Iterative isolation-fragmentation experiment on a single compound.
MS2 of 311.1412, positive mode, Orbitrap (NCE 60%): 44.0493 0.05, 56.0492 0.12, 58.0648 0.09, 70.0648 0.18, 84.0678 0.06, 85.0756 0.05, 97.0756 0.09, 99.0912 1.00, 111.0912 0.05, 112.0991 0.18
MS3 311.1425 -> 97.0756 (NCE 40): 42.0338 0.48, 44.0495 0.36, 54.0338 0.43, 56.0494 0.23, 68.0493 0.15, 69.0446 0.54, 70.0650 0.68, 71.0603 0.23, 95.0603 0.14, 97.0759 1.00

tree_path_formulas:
C15H23N2O3S+ -(C10H14O3S)-> C5H9N2+
1. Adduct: [M+H]+
2. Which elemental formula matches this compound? C15H22N2O3S
3. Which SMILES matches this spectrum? O=S(=O)(C1CC1)N1CCN(CCOc2ccccc2)CC1
4. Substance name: 1-(cyclopropanesulfonyl)-4-(2-phenoxyethyl)piperazine
